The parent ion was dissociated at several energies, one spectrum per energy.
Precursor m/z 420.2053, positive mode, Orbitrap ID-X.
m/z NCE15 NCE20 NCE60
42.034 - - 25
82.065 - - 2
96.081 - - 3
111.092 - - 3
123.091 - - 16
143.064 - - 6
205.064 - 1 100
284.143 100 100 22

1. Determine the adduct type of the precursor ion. [M+H]+
2. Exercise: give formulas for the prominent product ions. 284.143 C13H22N3O2S+; 123.091 C7H11N2+; 42.034 C2H4N+
3. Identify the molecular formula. C20H29N5O3S
4. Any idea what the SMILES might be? CC(C)c1nc(S(=O)(=O)N2CCC(COc3cc4c(nn3)CCC4)CC2)cn1C
